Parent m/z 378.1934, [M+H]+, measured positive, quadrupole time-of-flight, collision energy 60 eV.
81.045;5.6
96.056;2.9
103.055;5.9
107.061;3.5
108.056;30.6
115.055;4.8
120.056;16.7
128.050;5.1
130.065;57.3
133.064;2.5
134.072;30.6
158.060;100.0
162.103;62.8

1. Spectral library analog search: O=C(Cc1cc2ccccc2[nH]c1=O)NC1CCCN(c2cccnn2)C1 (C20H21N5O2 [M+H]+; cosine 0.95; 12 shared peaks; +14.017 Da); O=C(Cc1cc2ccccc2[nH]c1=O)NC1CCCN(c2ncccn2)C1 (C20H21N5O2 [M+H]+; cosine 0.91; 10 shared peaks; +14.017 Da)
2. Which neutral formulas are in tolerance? C21H23N5O2 (+2.5 ppm), C15H28ClN5O4 (+8.3 ppm), C14H30ClF2N3O4 (-8.4 ppm), C21H28FNO2S (+9.7 ppm); 59 CHNOPSFCl formulas within 10 ppm
3. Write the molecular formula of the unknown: C21H23N5O2
4. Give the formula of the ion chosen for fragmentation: C21H24N5O2+
5. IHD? 13
6. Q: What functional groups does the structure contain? amide, benzene ring, pyridine, piperidine
7. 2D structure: CN(C(=O)Cc1cc2ccccc2[nH]c1=O)C1CCCN(c2cccnn2)C1
8. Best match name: N-methyl-2-(2-oxo-1,2-dihydroquinolin-3-yl)-N-[1-(pyridazin-3-yl)piperidin-3-yl]acetamide
